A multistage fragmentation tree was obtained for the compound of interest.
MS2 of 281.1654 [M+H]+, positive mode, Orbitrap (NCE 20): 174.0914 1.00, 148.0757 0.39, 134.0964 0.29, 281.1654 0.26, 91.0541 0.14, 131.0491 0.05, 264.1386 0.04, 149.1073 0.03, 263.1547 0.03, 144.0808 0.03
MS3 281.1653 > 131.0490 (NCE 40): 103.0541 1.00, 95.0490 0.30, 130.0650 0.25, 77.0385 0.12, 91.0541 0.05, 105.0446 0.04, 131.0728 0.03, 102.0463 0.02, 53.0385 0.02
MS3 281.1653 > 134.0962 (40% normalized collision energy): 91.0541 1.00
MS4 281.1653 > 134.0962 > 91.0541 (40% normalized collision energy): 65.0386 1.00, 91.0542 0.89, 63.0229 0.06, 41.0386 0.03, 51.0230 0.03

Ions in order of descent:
C18H21N2O+ -(C9H14N2)-> C9H7O+
C18H21N2O+ -(C9H9NO)-> C9H12N+ -(C2H5N)-> C7H7+
What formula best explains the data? C18H20N2O
Annotated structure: NCCN(Cc1ccccc1)C(=O)C1Cc2ccccc21
